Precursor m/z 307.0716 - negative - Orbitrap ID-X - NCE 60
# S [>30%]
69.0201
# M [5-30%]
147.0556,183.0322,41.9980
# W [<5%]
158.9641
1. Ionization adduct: [M-H]-
2. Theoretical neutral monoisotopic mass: 308.0789
3. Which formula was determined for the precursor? C12H12ClN6O2-
4. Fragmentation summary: 183.0322 C8H8ClN2O-; 69.0201 CHN4-; 41.9980 CNO-
5. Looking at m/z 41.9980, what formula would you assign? CNO-
6. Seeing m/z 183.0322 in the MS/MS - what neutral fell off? C4H4N4O
7. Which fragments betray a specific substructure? 41.9980 = cyanate
8. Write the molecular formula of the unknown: C12H13ClN6O2
9. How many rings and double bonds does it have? 9
10. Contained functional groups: amide; benzene ring; aryl chloride
11. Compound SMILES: CNC(=O)c1cc(NC(=O)CCn2cnnn2)ccc1Cl
